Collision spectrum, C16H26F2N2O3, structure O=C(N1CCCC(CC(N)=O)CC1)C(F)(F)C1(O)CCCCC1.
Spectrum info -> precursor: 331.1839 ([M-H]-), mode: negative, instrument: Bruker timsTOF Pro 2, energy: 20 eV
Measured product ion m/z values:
94.0114 , 7 / 190.1055 , 5 / 233.1112 , 100 / 291.1723 , 11
331.1852 , 20
Collision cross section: 170.6
